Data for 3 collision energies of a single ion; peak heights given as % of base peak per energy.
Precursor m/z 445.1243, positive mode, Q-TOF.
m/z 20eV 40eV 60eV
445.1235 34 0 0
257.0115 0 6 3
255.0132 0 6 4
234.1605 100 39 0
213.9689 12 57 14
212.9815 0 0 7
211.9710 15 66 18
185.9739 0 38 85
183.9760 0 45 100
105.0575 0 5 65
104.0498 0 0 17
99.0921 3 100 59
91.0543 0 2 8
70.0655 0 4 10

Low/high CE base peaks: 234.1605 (C13H20N3O+) / 183.9760 (C7H7BrN+).
How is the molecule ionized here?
[M+H]+
Product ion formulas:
234.1605 C13H20N3O+, 211.9710 C8H7BrNO+, 183.9760 C7H7BrN+, 105.0575 C7H7N+, 104.0498 C7H6N+, 99.0921 C5H11N2+, 70.0655 C4H8N+
Write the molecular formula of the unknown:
C21H25BrN4O2
Please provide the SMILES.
Cc1ccc(Br)c(CC(=O)N2CCN(CC(=O)NCc3ccccc3)CC2)n1
Common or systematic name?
N-benzyl-2-{4-[2-(3-bromo-6-methylpyridin-2-yl)acetyl]piperazin-1-yl}acetamide
